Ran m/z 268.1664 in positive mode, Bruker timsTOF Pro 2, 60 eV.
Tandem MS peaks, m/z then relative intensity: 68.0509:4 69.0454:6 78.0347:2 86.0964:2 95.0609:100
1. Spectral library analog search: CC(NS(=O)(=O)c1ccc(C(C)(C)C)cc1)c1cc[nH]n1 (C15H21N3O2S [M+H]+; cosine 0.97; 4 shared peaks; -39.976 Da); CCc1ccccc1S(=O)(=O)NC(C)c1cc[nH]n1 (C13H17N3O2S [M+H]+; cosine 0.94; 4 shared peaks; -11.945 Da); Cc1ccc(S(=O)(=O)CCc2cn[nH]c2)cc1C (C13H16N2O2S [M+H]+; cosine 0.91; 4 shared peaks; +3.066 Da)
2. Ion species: [M+H]+
3. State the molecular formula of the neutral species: C13H21N3O3
4. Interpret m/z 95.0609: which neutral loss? C8H15NO3
5. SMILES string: COC(=O)C(NC(=O)C(C)n1cccn1)C(C)(C)C
